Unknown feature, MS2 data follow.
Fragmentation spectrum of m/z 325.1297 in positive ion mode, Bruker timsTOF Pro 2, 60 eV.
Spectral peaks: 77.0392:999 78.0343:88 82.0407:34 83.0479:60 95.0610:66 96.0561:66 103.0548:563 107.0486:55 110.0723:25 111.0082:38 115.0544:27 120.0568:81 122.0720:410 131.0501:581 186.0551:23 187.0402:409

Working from [M+H]+: M = 325.1297 - 1.0073 = 324.1224 Da.
Mass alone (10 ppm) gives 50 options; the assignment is C17H16N4O3, error +0.6 ppm, RDBE 12.
Consistent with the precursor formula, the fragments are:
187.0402 C11H7O3+, loss of C6H10N4
131.0501 C9H7O+, loss of C8H10N4O2
122.0720 C6H8N3+, loss of C11H9NO3
120.0568 C6H6N3+, loss of C11H11NO3
96.0561 C4H6N3+, loss of C13H11NO3
95.0610 C5H7N2+, loss of C12H10N2O3
83.0479 C5H7O+, loss of C12H10N4O2
78.0343 C5H4N+, loss of C12H13N3O3
77.0392 C6H5+, loss of C11H12N4O3; phenyl
Substructures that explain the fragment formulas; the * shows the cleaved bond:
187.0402 *C(=O)c1ccc(Oc2ccccc2)o1
122.0720 *C1CCc2ncnn2C1
120.0568 *C1CCc2ncnn2C1
77.0392 *c1ccccc1
The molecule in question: 5-phenoxy-N-{5H,6H,7H,8H-[1,2,4]triazolo[1,5-a]pyridin-6-yl}furan-2-carboxamide (C17H16N4O3), SMILES O=C(NC1CCc2ncnn2C1)c1ccc(Oc2ccccc2)o1.
